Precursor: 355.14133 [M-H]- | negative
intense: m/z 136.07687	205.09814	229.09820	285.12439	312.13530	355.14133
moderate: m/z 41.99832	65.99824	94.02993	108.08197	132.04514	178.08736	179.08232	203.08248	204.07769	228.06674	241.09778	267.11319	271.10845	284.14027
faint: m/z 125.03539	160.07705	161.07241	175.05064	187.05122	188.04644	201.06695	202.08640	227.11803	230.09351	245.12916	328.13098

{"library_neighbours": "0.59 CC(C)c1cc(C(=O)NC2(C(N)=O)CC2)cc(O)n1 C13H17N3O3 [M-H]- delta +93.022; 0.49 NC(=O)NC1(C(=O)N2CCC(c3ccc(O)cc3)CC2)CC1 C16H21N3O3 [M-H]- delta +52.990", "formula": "C18H20N4O4", "neutral_losses": "CHNO (isocyanic acid) to 312.13530", "diagnostic_ions": "41.99832 = cyanate", "name": "5-{2-[2-hydroxy-6-(propan-2-yl)pyridine-4-carbonyl]-2-azabicyclo[2.1.1]hexan-5-yl}-1,3-oxazole-4-carboxamide", "smiles": "CC(C)c1cc(C(=O)N2CC3CC2C3c2ocnc2C(N)=O)cc(=O)[nH]1", "instrument": "Orbitrap ID-X, MSn scans merged into one pseudo-MS2", "collision_energy": "stepped or merged NCE 20/30/40/60"}
